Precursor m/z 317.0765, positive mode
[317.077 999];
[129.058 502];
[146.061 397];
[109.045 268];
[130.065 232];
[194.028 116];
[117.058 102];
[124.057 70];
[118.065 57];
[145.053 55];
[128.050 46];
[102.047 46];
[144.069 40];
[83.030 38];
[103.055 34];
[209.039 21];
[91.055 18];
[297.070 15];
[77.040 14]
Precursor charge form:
[M+H]+
Q: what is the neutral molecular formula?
C16H13FN2O2S
For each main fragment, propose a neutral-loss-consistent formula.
194.028 C9H8NO2S+; 130.065 C9H8N+; 124.057 C7H7FN+; 109.045 C7H6F+
Connectivity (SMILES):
O=S(=O)(NCc1ccc(F)cc1)c1cccc2cnccc12
Instrument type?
Bruker timsTOF Pro 2
Which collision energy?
20/40/60 eV combined
Collision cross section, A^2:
167.0
